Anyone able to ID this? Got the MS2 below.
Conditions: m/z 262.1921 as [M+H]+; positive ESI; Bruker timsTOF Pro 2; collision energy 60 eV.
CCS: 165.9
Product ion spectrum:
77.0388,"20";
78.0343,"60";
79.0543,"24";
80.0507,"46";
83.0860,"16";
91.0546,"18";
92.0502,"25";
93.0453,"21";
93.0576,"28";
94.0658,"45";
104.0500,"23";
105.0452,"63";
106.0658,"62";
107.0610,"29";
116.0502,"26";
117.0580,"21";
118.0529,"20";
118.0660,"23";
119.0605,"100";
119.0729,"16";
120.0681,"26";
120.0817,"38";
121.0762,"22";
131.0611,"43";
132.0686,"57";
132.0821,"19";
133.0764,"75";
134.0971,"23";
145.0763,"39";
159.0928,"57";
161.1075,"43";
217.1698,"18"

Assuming [M+H]+, what neutral mass results? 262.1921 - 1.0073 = 261.1848 Da.
My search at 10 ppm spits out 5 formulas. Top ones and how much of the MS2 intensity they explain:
C12H24FN3O2 -1.7 ppm, 9%
C15H23N3O +2.7 ppm, 100%
C13H28NO2P -3.6 ppm, 10%
C14H28ClNO -4.3 ppm, 6%
C8H20FN9 +8.6 ppm, 42%
The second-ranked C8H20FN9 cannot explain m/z 217.1698, whereas C15H23N3O assigns it as C14H21N2+.
Chosen: C15H23N3O. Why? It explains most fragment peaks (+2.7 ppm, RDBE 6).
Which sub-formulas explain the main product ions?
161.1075 C10H13N2+, loss of C5H11NO
159.0928 C10H11N2+, loss of C5H13NO
133.0764 C8H9N2+, loss of C7H15NO
132.0686 C8H8N2+, loss of C7H16NO
131.0611 C8H7N2+, loss of C7H17NO
119.0605 C7H7N2+, loss of C8H17NO
105.0452 C6H5N2+, loss of C9H19NO
80.0507 C5H6N+, loss of C10H18N2O
78.0343 C5H4N+, loss of C10H20N2O
Proposed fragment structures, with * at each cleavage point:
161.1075 *c1cc(N2CCCC(*)C2)ccn1
159.0928 *c1cc(N2CCCC(*)C2)ccn1
78.0343 *c1ccnc(*)c1
Note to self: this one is CC(C)(C)C1CCCN(c2ccnc(C(N)=O)c2)C1, C15H23N3O.
Stereochemical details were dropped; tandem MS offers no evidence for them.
